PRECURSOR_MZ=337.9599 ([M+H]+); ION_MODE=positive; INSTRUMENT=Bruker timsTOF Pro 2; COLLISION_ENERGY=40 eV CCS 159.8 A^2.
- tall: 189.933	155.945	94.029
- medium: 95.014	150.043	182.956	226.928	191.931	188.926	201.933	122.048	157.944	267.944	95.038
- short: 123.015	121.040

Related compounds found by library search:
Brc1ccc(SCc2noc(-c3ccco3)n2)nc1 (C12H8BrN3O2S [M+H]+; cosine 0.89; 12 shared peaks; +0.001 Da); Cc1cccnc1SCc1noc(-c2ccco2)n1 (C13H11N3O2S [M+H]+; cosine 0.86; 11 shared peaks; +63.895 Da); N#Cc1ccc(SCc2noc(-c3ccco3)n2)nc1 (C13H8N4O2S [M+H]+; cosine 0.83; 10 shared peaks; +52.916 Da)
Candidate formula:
C12H8BrN3O2S
Determine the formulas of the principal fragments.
189.933 C5H5BrNS+; 155.945 C5H3BrN+; 150.043 C7H6N2O2+
Structure, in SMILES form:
Brc1cccnc1SCc1noc(-c2ccco2)n1
